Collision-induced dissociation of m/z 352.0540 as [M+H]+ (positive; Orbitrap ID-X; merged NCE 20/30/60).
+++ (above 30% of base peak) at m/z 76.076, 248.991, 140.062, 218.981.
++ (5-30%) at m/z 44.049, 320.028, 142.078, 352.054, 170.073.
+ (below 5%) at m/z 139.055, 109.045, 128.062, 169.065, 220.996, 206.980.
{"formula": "C16H18BrNO3", "smiles": "c1(Br)ccc2c(CC(=O)NCCOC)c(OC)ccc2c1"}
